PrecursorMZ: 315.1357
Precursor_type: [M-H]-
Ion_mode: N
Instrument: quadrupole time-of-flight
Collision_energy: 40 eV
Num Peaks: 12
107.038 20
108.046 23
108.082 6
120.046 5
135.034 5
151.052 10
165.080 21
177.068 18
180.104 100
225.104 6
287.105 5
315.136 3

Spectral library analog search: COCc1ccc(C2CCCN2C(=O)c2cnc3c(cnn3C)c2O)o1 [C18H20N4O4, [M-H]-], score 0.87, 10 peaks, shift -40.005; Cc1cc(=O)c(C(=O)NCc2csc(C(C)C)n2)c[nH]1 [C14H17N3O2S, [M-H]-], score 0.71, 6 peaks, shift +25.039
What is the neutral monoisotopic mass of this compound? 316.1423
Write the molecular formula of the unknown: C17H20N2O4
Assign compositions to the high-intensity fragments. 180.104 C10H14NO2-; 177.068 C9H9N2O2-; 165.080 C9H11NO2-; 108.046 C6H6NO-; 107.038 C6H5NO-
Total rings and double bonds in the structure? 9
Best-matching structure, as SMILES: COCc1ccc(C2CCCN2C(=O)c2c[nH]c(C)cc2=O)o1
